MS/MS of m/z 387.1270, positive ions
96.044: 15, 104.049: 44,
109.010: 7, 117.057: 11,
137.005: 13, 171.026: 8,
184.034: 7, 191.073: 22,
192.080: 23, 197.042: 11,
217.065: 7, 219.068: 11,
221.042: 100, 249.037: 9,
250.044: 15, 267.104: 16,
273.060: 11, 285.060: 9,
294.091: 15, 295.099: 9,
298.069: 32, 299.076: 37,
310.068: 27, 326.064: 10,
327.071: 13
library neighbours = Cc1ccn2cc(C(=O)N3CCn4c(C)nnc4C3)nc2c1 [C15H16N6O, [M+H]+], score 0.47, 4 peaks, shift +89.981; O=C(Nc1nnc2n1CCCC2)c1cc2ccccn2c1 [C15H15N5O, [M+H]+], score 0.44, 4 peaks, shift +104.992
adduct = [M+H]+
formula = C22H18N4OS
fragments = 250.044 C14H8N3S+; 137.005 C7H5OS+; 117.057 C8H7N+; 109.010 C6H5S+; 104.049 C7H6N+
class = Thioethers / Aryl thioethers
groups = amide; benzene ring; pyridine; pyrazole
name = Axitinib
smiles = CNC(=O)c1ccccc1Sc1ccc2c(C=Cc3ccccn3)n[nH]c2c1
instrument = Orbitrap ID-X
collision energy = NCE 60%
